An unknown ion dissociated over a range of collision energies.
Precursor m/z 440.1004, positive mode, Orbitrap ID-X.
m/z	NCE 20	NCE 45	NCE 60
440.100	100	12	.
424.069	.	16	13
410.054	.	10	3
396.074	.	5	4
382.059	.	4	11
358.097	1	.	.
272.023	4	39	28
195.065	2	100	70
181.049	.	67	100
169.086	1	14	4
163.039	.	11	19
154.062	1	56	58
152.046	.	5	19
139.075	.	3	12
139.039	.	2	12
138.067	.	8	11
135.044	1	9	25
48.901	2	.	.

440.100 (C22H19ClN3O5+) dominates at low energy and 181.049 (C9H9O4+) at high energy.
Adduct	[M+H]+
Formula	C22H18ClN3O5
Smiles	COc1cc(C(=O)Nc2ccc(Cl)c(-c3nc4ncccc4o3)c2)cc(OC)c1OC
Name	N-(4-chloro-3-[1,3]oxazolo[4,5-b]pyridin-2-ylphenyl)-3,4,5-trimethoxybenzamide
